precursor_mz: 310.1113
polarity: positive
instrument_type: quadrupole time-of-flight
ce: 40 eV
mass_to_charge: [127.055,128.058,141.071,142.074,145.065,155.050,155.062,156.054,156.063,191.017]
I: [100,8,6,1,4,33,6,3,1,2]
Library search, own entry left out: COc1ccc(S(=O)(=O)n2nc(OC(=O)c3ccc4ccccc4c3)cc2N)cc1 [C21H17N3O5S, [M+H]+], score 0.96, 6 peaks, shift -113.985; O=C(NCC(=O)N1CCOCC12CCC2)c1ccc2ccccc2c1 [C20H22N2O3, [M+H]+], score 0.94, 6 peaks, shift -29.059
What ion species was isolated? [M+NH4]+
Which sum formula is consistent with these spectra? C15H16O4S
Label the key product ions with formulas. 127.055 C10H7+
Structure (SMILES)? CCCC(C(=O)O)S(=O)(=O)c1ccc2ccccc2c1
